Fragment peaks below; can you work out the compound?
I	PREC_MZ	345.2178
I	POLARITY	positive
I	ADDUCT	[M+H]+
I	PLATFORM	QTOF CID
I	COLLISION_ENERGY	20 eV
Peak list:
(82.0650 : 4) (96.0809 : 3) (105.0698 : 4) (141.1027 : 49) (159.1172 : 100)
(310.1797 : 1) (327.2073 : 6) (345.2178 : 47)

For [M+H]+ the neutral molecule weighs 345.2178 - 1.0073 = 344.2105.
With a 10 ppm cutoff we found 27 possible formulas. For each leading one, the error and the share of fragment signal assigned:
C13H28N8OS -0.5 ppm, 99%
C20H28N2O3 +1.5 ppm, 99%
C14H29N6O2P +4.5 ppm, 97%
C16H24N8O +9.3 ppm, 96%
Tied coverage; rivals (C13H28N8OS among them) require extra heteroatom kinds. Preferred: C20H28N2O3, +1.5 ppm, RDBE 8.
Key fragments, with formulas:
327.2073 C20H27N2O2+, loss of water (H2O)
159.1172 C12H15+, loss of C8H14N2O3
141.1027 C7H13N2O+, loss of C13H16O2
105.0698 C8H9+, loss of C12H20N2O3
82.0650 C5H8N+, loss of C15H21NO3
Here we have 2-{3-hydroxy-1-[1-(2-methylphenyl)cyclopentanecarbonyl]piperidin-3-yl}acetamide, C20H28N2O3, whose SMILES is Cc1ccccc1C1(C(=O)N2CCCC(O)(CC(N)=O)C2)CCCC1.
